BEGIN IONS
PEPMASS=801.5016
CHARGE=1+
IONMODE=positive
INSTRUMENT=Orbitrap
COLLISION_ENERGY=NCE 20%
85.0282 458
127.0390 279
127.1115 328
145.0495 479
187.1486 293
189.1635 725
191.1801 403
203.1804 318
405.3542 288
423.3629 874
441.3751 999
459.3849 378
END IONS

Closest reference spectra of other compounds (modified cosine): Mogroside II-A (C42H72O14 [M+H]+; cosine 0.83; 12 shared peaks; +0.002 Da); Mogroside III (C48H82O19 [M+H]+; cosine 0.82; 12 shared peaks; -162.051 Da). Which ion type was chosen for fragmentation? [M+H]+. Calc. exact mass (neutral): 800.4922. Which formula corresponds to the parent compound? C42H72O14. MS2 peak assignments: 441.3751 C30H49O2+, 423.3629 C30H47O+, 189.1635 C14H21+, 145.0495 C6H9O4+, 85.0282 C4H5O2+. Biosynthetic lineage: Terpenoids / Triterpenoids. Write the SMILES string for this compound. CC(CCC(OC1OC(CO)C(O)C(O)C1O)C(C)(C)O)C1CCC2(C)C3CC=C4C(CCC(OC5OC(CO)C(O)C(O)C5O)C4(C)C)C3(C)C(O)CC12C. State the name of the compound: Mogroside IIe. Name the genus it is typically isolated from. Siraitia.
